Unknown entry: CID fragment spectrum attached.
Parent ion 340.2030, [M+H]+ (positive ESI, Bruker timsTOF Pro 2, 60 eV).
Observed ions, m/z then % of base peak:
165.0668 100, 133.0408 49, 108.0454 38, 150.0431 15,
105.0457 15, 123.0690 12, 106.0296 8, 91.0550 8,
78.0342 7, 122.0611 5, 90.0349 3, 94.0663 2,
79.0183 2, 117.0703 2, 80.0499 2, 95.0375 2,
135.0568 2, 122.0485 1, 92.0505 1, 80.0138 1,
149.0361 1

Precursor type [M+H]+; M(neutral) = 340.2030 - 1.0073 = 339.1957 Da.
Taking C20H25N3O2 from the 27 candidates at 10 ppm (+3.1 ppm error, RDBE 10).
Going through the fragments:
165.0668 C8H9N2O2+, loss of C12H17N
150.0431 C7H6N2O2+, loss of C13H20N
133.0408 C7H5N2O+, loss of C13H21NO
123.0690 C7H9NO+, loss of C13H17N2O
108.0454 C6H6NO+, loss of C14H20N2O
106.0296 C6H4NO+, loss of C14H22N2O
105.0457 C6H5N2+, loss of C14H21NO2
Matched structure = N-[(6-methoxypyridin-3-yl)methyl]-3-methyl-3-phenylpiperidine-1-carboxamide, C20H25N3O2, COc1ccc(CNC(=O)N2CCCC(C)(c3ccccc3)C2)cn1
